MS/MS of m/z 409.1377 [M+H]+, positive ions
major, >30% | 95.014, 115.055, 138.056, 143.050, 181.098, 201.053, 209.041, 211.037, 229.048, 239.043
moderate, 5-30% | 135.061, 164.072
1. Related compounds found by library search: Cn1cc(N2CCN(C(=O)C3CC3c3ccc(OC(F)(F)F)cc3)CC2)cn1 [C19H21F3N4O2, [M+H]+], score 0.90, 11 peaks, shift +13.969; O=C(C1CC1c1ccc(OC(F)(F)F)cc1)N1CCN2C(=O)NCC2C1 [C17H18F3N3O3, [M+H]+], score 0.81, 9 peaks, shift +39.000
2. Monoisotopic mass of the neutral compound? 408.1297
3. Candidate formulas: C20H19F3N2O4 (+1.8 ppm), C13H28ClF2N4O2PS (-5.6 ppm), C10H23F2N6O7P (-7.3 ppm); 194 CHNOPSFCl formulas within 10 ppm
4. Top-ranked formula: C20H19F3N2O4
5. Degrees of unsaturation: 11
6. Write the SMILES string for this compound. FC(F)(F)Oc1ccc(C2CC2C(=O)N2CCN(C(=O)c3ccco3)CC2)cc1
7. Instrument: Bruker timsTOF Pro 2
8. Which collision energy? 40 eV
9. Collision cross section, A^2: 198.2
